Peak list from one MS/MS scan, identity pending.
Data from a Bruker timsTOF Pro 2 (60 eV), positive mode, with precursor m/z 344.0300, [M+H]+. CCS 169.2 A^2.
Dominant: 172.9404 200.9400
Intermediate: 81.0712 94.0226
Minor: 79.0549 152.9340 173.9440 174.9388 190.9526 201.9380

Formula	C14H15BrFNO3
Smiles	O=C(NC1CCC(C(=O)O)CC1)c1ccc(F)c(Br)c1
